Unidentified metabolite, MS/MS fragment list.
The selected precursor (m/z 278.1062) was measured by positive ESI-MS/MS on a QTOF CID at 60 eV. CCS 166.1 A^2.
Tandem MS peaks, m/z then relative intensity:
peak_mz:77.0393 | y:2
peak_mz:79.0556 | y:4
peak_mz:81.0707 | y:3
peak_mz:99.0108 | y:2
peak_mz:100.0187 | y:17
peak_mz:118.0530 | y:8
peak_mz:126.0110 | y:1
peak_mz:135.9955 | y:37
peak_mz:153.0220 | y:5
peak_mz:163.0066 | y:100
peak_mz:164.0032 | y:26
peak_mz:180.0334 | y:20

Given [M+H]+, one obtains M = 278.1062 - 1.0073 = 277.0989 Da.
Against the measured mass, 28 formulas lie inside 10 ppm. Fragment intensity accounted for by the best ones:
C14H16ClN3O +2.6 ppm, 100%
C12H15N5OS -2.9 ppm, 100%
C13H16N3O2P +3.3 ppm, 100%
C12H12FN5O2 +5.1 ppm, 100%
Fragment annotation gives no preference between C14H16ClN3O and C12H15N5OS; C14H16ClN3O is the formula (+2.6 ppm, RDBE 8).
The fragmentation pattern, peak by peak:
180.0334 C8H7ClN3+, loss of C6H10O
163.0066 C8H4ClN2+, loss of C6H13NO
81.0707 C6H9+, loss of C8H8ClN3O
79.0556 C6H7+, loss of C8H10ClN3O
Each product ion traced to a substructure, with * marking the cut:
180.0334 *Nc1ncnc2cc(Cl)ccc12
163.0066 *c1ncnc2cc(Cl)ccc12
81.0707 *C1CCC(*)CC1
79.0556 *C1CCC(*)CC1
Formula C14H16ClN3O - structure N(c1ncnc2cc(Cl)ccc12)C1CCC(O)CC1.
